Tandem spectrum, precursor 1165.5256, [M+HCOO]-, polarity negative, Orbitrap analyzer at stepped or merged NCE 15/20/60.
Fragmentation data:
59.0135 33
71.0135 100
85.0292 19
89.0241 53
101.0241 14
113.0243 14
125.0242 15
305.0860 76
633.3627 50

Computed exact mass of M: 1120.5302. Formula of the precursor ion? C54H85O27-. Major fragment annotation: 633.3627 C35H53O10-, 89.0241 C3H5O3-, 85.0292 C4H5O2-, 71.0135 C3H3O2-, 59.0135 C2H3O2-. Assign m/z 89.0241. C3H5O3-. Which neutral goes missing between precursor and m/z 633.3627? C19H32O17. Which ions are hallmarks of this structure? 113.0243 = hexuronic-acid or hexose ring fragment; 59.0135 = acetate or sugar cross-ring ion. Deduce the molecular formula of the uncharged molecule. C53H84O25. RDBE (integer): 12. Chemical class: Lipids and lipid-like molecules > Prenol lipids > Terpene glycosides. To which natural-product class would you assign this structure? Terpenoids > Triterpenoids > Oleanane triterpenoids. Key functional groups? carboxylic acid, ester, alcohol, glycoside. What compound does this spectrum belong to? Saponarioside G. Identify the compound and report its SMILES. CC1(C)CCC2(C(=O)OC3OC(COC4OC(CO)C(O)C(O)C4O)C(O)C(OC4OC(CO)C(O)C(O)C4O)C3O)C(O)CC3(C)C(=CCC4C5(C)CCC(OC6OCC(O)C(O)C6O)C(C)(C(=O)O)C5CCC43C)C2C1.
